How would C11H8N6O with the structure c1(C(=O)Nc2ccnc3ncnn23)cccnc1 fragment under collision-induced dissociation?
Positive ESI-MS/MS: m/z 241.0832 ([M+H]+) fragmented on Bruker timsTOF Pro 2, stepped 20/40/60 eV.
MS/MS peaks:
m/z 78.0342 (I=958) <C5H4N+>,
m/z 95.0357 (I=52),
m/z 106.0292 (I=999) <C6H4NO+>,
m/z 137.0462 (I=284),
m/z 162.0416 (I=24) <C6H4N5O+>,
m/z 224.0560 (I=22) <C11H6N5O+>,
m/z 241.0836 (I=632) <C11H9N6O+>
Ion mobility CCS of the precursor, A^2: 152.6
